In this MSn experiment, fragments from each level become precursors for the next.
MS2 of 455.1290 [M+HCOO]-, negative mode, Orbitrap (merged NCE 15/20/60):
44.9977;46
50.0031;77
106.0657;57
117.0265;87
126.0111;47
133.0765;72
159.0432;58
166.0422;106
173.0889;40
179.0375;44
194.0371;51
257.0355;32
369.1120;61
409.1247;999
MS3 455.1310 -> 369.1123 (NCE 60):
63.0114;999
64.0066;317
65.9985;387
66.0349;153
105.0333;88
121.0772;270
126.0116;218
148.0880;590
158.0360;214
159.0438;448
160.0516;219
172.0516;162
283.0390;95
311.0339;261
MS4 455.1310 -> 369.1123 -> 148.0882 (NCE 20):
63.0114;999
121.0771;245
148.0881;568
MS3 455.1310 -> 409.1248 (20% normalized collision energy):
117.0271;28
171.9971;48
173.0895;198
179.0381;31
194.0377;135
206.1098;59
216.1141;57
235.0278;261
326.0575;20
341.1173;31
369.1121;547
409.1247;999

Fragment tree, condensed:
C20H22ClF2N4O4- -(CH4F2O2)-> C19H18ClN4O2- -(C11H8ClNO2)-> C8H10N3-
C20H22ClF2N4O4- -(CH2O2)-> C19H20ClF2N4O2-
1. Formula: C19H21ClF2N4O2
2. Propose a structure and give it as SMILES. CC(C)Cn1ncc(C(=O)NC2CCN(c3ccc(Cl)cc3)C2=O)c1C(F)F
